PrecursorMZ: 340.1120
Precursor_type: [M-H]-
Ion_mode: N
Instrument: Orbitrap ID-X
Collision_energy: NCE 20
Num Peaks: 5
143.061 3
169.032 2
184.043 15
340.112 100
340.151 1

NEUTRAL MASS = 341.1198
CANDIDATE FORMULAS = C18H19N3O2S (-1.5 ppm), C12H22Cl2FN5O (+2.1 ppm), C13H22F2NO5P (-3.2 ppm), C12H25Cl2N5S (-4.4 ppm); 33 CHNOPSFCl formulas within 5 ppm
FORMULA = C18H19N3O2S
FRAGMENTS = 184.043 C8H10NO2S-
SMILES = Cc1ccc(C)c(S(=O)(=O)N2CC(c3nc4ccccc4[nH]3)C2)c1
